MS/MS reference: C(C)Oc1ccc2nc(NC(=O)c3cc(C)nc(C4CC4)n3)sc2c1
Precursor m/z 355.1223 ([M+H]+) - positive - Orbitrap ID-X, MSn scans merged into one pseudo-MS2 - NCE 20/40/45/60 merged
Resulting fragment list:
+++ > 30 %: 68.0494	133.0760	135.0915	355.1218
++ 5–30 %: 41.0386	66.0337	92.0494	221.0382
